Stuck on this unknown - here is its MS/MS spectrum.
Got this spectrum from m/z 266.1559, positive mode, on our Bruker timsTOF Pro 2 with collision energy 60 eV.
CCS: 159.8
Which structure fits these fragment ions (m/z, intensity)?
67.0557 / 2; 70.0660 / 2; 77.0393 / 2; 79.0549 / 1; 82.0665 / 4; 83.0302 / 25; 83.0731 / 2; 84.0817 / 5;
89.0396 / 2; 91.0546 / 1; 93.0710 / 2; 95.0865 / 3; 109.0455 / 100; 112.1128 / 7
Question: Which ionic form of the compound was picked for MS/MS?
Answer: [M+H]+
Question: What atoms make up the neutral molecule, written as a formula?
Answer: C15H20FNO2
Question: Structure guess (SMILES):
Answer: CCC1(CO)CCCN1C(=O)Cc1cccc(F)c1
